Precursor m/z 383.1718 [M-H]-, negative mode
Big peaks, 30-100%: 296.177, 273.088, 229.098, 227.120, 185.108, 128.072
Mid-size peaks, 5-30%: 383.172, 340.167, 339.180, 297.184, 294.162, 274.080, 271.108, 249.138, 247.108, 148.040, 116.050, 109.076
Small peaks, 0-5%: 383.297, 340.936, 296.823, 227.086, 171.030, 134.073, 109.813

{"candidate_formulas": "C20H24N4O4 (-1.8 ppm), C16H31F2N2O2PS (-5.5 ppm), C16H28N6OS2 (+6.4 ppm); 81 CHNOPSFCl formulas within 10 ppm", "formula": "C20H24N4O4", "smiles": "CCCc1cc(C(=O)Nc2ccc(C(=O)N3CCC(C(=O)O)CC3)cc2)[nH]n1", "name": "1-[4-(3-propyl-1H-pyrazole-5-amido)benzoyl]piperidine-4-carboxylic acid", "instrument": "Bruker timsTOF Pro 2", "collision_energy": "40 eV", "ccs": "216.3"}
